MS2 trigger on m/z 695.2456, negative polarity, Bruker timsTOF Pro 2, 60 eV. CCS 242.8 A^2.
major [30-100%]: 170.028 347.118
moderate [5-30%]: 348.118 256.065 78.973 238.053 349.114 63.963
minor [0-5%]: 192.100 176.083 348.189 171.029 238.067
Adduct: [2M-H]-
Formula: C16H20N4O3S
Fragments: 347.118 C16H19N4O3S-; 176.083 C9H10N3O-; 170.028 C7H8NO2S-; 78.973 HNO2S-; 63.963 O2S-
Smiles: CN1C(=O)CC(NS(=O)(=O)Cc2ccccc2)C1c1ccnn1C
